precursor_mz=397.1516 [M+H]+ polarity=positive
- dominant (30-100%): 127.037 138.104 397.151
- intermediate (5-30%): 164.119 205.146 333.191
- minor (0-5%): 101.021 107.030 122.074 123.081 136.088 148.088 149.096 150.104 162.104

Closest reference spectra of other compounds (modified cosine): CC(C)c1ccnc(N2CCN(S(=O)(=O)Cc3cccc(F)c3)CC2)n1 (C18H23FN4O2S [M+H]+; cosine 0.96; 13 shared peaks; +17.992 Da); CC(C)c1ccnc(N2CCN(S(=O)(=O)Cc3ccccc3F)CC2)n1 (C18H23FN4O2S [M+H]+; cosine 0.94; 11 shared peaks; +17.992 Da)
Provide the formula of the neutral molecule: C18H22F2N4O2S
Which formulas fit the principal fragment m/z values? 127.037 C7H5F2+
SMILES: CC(C)c1ccnc(N2CCN(S(=O)(=O)Cc3c(F)cccc3F)CC2)n1
Instrument: Bruker timsTOF Pro 2
Which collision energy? 20/40/60 eV combined
CCS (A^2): 184.2
